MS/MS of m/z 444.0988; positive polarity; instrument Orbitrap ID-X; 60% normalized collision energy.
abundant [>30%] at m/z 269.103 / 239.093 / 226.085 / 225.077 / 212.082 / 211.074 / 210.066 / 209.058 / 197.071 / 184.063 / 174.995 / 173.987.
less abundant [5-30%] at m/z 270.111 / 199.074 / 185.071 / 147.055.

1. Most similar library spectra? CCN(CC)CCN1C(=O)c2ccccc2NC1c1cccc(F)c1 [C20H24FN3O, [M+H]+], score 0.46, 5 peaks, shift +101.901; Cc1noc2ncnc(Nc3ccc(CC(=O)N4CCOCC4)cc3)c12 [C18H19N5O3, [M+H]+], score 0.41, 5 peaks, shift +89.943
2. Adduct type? [M+H]+
3. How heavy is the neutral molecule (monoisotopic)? 443.0916
4. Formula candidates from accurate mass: C21H19Cl2N5O2 (-0.1 ppm), C17H19F5NO5P (-1.3 ppm), C10H16F6N7O4P (+2.2 ppm), C13H17ClF3N7O5 (-3.7 ppm); 146 CHNOPSFCl formulas within 5 ppm
5. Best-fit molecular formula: C21H19Cl2N5O2
6. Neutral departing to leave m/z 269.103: C7H7Cl2N
7. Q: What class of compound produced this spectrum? Organoheterocyclic compounds > Benzopyrazoles > Indazoles
8. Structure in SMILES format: CC(Oc1ccc2[nH]nc(C=Cc3cnn(CCO)c3)c2c1)c1c(Cl)cncc1Cl
